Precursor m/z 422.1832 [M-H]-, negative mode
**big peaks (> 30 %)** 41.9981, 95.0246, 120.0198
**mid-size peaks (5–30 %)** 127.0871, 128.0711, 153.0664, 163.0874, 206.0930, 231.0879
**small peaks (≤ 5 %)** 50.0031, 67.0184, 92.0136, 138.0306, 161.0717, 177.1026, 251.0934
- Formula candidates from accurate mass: C22H25N5O4 (-0.4 ppm), C14H27ClFN9O3 (-1.1 ppm), C12H26ClF4N9O (+4.7 ppm); 55 CHNOPSFCl formulas within 5 ppm
- Which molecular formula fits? C22H25N5O4
- Annotate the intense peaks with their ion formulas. 120.0198 C5H2N3O-; 95.0246 C4H3N2O-; 41.9981 CNO-
- Structure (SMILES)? CC(=O)N1CCC(NC(=O)C2CCCCN2C(=O)c2ccc(=O)[nH]n2)c2ccccc21
- Instrument: Orbitrap ID-X
- Collision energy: NCE 60%
